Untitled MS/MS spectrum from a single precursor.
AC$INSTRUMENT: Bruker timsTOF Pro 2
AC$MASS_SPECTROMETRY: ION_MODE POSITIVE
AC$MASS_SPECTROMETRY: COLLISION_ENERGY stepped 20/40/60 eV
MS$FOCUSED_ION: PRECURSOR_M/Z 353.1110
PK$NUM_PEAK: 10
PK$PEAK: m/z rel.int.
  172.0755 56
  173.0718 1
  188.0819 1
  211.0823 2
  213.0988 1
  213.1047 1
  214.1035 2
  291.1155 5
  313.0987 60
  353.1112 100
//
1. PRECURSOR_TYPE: [M+Na]+
2. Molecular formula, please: C15H20F2N2O2S
3. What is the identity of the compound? N-{1-[2-(difluoromethoxy)phenyl]pyrrolidin-3-yl}-2-(methylsulfanyl)propanamide
4. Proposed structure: CSC(C)C(=O)NC1CCN(c2ccccc2OC(F)F)C1
